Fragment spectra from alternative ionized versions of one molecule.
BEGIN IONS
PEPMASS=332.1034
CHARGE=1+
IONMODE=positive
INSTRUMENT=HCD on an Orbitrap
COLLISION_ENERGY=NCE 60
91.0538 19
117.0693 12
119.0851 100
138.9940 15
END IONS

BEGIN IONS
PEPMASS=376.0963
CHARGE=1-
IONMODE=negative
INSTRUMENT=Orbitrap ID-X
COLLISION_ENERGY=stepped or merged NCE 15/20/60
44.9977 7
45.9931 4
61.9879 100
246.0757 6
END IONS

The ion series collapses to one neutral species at 331.0961 from 332.1034 as [M+H]+; 331.0981 from 376.0963 as [M+HCOO]-.
Formula: C18H18ClNO3
Determine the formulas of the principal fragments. from the [M+H]+ precursor, 138.9940 C7H4ClO+, 119.0851 C9H11+, 117.0693 C9H9+, 91.0538 C7H7+
Report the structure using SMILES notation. Cc1ccc(C(C)NC(=O)COC(=O)c2cccc(Cl)c2)cc1
